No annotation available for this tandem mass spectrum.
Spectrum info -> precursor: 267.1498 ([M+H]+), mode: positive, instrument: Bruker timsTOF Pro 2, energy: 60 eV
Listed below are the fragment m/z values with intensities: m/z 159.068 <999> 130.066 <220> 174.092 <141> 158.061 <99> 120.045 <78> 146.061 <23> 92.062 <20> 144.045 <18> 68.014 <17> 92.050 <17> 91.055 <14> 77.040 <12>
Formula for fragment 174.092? C11H12NO+
What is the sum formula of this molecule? C17H18N2O
Groups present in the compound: nitrile; benzene ring; pyridine
What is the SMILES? c1(CC)cc(OCC2(CC#N)CC2)c2ccccc2n1
